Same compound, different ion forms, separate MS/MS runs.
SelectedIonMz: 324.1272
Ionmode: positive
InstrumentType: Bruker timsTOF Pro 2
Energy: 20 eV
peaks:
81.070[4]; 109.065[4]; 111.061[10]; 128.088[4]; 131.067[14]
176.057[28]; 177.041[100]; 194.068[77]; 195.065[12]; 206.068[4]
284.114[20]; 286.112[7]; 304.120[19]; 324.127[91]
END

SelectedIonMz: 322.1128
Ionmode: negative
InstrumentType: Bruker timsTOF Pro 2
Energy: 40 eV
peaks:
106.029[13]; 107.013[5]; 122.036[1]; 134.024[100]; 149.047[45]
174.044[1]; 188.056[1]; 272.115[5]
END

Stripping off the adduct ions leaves 323.1199 from 324.1272 as [M+H]+; 323.1201 from 322.1128 as [M-H]-.
Question: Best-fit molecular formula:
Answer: C14H15F2N5O2
Question: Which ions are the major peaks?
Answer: from the [M-H]- precursor, 272.115 C13H14N5O2-, 149.047 C6H5N4O-
Question: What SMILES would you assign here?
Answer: O=C(NCC12CCCC1C2(F)F)c1n[nH]c2c(=O)n(C)cnc12
